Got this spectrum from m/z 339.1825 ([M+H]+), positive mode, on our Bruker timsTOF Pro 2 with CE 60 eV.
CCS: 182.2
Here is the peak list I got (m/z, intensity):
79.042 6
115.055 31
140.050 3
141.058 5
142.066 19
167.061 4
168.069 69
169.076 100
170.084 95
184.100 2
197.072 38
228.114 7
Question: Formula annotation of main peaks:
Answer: 197.072 C12H9N2O+; 170.084 C11H10N2+; 169.076 C11H9N2+; 168.069 C11H8N2+; 142.066 C10H8N+
Question: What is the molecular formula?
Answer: C19H22N4O2
Question: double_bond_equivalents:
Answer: 11
Question: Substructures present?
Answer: amide, lactam, aniline nitrogen, benzene ring, pyridine
Question: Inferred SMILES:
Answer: C(=O)(c1ccc(Nc2ccncc2)cc1)N(C)CCN1CCCC1=O
